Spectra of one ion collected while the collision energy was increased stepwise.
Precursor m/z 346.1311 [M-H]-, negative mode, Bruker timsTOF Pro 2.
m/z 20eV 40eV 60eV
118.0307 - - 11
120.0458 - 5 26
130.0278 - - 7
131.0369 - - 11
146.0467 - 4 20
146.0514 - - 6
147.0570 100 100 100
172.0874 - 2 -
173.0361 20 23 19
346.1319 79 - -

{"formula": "C19H17N5O2", "smiles": "Cc1cn(-c2ccccc2)nc1NC(=O)Nc1ccc2c(c1)CC(=O)N2", "name": "3-(4-methyl-1-phenyl-1H-pyrazol-3-yl)-1-(2-oxo-2,3-dihydro-1H-indol-5-yl)urea"}
